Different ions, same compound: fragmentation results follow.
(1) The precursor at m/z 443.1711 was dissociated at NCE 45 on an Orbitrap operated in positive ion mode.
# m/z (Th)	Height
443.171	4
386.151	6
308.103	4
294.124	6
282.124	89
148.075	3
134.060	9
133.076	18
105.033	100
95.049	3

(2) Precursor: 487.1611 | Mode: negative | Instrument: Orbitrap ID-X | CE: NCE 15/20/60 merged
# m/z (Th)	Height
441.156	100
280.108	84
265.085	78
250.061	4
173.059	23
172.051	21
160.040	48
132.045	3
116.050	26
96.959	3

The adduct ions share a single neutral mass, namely 442.1638 from 443.1711 as [M+H]+, 442.1629 from 487.1611 as [M+HCOO]-.
Give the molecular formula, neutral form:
C25H22N4O4
Q: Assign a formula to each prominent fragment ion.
from the [M+H]+ precursor, 294.124 C17H16N3O2+; 282.124 C16H16N3O2+; 134.060 C8H8NO+; 133.076 C8H9N2+; 105.033 C7H5O+
Propose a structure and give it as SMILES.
COc1ccc(-n2c(C)nc3ccc(NC(=O)CNC(=O)c4ccccc4)cc3c2=O)cc1
